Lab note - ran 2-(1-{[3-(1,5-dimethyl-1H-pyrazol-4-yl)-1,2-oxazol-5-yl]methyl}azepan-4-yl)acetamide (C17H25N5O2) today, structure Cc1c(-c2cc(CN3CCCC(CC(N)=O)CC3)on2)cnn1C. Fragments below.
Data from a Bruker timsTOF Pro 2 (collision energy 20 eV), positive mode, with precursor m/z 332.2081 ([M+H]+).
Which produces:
(112.113,250) [C7H14N+], (153.103,205) [C8H13N2O+], (196.146,565), (289.201,250) [C16H25N4O+], (299.172,235) [C16H21N5O+], (314.200,245), (332.207,999) [C17H26N5O2+]
Collision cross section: 177.6
